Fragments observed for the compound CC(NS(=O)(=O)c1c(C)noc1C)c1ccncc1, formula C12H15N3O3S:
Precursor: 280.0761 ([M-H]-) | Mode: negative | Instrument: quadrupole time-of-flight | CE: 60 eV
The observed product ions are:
strong (>30%): 78.035 [C5H4N-] 82.030 [C4H4NO-] 96.046 [C5H6NO-]
medium (5-30%): 64.971 [HO2S-] 158.072 77.965 [NO2S-] 65.998 78.039 78.975 [HNO2S-] 187.018 [C6H7N2O3S-] 63.962 [O2S-] 106.065 [C7H8N-] 82.032 187.013
weak (<5%): 264.046 [C11H10N3O3S-] 130.053
